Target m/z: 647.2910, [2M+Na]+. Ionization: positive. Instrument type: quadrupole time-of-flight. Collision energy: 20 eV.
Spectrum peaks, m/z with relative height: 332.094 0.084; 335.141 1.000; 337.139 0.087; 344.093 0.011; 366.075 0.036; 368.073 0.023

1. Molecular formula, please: C15H24N2O3S
